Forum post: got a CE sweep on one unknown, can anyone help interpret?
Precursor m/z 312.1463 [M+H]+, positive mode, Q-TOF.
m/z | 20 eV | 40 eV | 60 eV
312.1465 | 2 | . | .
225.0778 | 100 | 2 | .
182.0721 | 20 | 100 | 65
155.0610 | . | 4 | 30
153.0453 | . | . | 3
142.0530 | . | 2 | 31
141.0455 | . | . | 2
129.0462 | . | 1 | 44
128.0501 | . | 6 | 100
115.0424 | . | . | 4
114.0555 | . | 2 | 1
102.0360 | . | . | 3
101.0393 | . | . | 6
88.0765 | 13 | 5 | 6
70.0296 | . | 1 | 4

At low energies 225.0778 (C12H9N4O+) dominates the spectrum; 128.0501 (C9H6N+) does so at high energies.
FRAGMENTS	225.0778 C12H9N4O+; 182.0721 C11H8N3+; 155.0610 C10H7N2+; 142.0530 C9H6N2+; 128.0501 C9H6N+; 88.0765 C4H10NO+
FORMULA	C16H17N5O2
SMILES	N#Cc1cccc(-c2c[nH]c(CNC(=O)N3CCOCC3)n2)c1
